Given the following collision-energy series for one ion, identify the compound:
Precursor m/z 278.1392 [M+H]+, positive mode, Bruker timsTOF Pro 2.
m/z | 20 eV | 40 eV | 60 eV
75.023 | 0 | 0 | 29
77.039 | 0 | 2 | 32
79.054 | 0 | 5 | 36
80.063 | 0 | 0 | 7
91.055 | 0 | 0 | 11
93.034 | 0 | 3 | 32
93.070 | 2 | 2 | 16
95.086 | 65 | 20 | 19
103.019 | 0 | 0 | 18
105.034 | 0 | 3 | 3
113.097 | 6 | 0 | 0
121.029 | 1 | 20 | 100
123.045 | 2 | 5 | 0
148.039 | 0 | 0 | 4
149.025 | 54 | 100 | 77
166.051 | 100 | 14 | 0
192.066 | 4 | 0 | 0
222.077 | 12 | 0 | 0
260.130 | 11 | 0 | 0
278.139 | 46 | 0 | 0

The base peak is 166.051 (C8H8NO3+) when the collision energy is low and 121.029 (C7H5O2+) when it is high.
Major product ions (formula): 260.130 C15H18NO3+, 222.077 C11H12NO4+, 166.051 C8H8NO3+, 149.025 C8H5O3+, 121.029 C7H5O2+, 103.019 C7H3O+, 95.086 C7H11+, 93.070 C7H9+
Which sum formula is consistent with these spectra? C15H19NO4
Record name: 4-[(2-ethyloxan-4-yl)carbamoyl]benzoic acid
Deduced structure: CCC1CC(NC(=O)c2ccc(C(=O)O)cc2)CCO1
